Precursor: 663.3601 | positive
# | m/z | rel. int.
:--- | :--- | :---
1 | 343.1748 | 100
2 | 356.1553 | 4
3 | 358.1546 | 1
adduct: [2M+Na]+
formula: C16H24N4O3
fragments: 343.1748 C16H24N4NaO3+
instrument: Bruker timsTOF Pro 2
collision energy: 40 eV
ccs: 259.5
